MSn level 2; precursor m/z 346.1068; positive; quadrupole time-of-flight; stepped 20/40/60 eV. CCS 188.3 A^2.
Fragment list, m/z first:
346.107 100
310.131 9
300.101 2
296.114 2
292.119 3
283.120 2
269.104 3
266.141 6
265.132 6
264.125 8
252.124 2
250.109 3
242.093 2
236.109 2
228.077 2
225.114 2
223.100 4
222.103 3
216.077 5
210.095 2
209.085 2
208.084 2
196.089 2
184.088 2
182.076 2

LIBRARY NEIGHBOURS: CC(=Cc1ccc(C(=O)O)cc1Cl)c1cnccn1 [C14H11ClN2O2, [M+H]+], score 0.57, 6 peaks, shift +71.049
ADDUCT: [M+H]+
FORMULA: C16H16ClN5O2
FRAGMENTS: 310.131 C16H16N5O2+; 265.132 C15H15N5+; 264.125 C15H14N5+
GROUPS: carboxylic acid, pyridine, pyrazole, aryl chloride
SMILES: Cc1nn(C)c(C=Cc2cc(C(=O)O)c3c(C)nn(C)c3n2)c1Cl
